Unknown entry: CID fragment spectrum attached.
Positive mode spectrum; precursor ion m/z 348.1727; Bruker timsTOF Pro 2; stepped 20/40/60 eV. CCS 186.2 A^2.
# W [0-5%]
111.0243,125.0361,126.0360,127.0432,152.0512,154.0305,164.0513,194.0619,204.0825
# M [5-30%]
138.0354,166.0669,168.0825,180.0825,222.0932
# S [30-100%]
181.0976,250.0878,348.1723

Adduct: [M+H]+
Fragments: 222.0932 C12H13FNO2+; 181.0976 C9H13N2O2+; 168.0825 C9H11FNO+; 166.0669 C9H9FNO+; 138.0354 C7H5FNO+
Formula: C18H22FN3O3
Rdbe: 9
Smiles: CC1CN(C(=O)CCc2nc(C(C)(C)C)no2)c2cccc(F)c2O1
